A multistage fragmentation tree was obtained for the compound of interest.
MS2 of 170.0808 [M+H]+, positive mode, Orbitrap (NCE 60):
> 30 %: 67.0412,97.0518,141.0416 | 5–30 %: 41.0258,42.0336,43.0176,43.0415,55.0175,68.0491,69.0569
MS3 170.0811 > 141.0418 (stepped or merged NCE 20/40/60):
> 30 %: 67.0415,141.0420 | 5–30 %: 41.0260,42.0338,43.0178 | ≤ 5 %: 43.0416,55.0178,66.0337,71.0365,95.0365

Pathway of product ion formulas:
C8H12NO3+ -(C2H5)-> C6H7NO3+
Top-ranked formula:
C8H11NO3
Molecular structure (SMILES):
CCCc1nc(C)c(C(=O)O)o1
Annotated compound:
4-methyl-2-propyl-1,3-oxazole-5-carboxylic acid
